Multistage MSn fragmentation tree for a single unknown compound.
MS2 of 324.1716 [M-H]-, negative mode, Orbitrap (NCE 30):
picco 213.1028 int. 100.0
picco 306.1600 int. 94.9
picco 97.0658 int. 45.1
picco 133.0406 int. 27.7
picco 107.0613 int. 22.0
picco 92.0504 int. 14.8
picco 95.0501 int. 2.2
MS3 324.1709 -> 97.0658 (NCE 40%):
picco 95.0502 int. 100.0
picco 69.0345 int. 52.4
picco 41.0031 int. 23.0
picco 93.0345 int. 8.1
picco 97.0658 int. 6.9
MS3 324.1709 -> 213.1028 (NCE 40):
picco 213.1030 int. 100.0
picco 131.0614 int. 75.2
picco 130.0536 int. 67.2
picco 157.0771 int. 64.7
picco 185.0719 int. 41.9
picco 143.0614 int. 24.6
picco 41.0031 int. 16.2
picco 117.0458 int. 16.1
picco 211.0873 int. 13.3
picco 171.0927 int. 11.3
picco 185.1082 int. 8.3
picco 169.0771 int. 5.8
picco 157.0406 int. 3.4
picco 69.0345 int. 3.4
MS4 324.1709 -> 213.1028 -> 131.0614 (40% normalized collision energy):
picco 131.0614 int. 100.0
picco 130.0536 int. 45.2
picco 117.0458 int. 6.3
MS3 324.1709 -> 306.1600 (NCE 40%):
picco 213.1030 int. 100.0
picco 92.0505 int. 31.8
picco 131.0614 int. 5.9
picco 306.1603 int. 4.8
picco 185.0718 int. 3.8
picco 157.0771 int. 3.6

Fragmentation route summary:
C19H22N3O2- -(C13H13N3O)-> C6H9O-
C19H22N3O2- -(C6H9NO)-> C13H13N2O- -(C5H6O)-> C8H7N2-
C19H22N3O2- -(H2O)-> C19H20N3O-
Question: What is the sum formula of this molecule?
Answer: C19H23N3O2
Question: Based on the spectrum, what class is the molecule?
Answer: Benzenoids > Benzene and substituted derivatives > Anilides
Question: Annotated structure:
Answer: O=C(CCCCCC(=O)Nc1ccccc1N)Nc1ccccc1
